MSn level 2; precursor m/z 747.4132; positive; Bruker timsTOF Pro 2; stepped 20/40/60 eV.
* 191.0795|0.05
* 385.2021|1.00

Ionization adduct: [2M+Na]+. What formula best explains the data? C19H27FN4O2. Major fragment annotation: 191.0795 C8H12N2NaO2+. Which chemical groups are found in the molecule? amide, aniline nitrogen, urea, benzene ring, piperidine, piperazine, aryl fluoride. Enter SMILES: CC(=O)N1CCC(NC(=O)N2CCN(c3ccccc3F)CC2C)CC1.
